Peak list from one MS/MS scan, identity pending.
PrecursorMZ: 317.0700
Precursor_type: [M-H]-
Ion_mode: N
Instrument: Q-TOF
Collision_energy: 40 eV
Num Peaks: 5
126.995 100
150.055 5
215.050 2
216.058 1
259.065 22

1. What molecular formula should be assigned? C16H15ClN2O3
2. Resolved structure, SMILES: NC(=O)Cc1ccc(NC(=O)COc2ccc(Cl)cc2)cc1
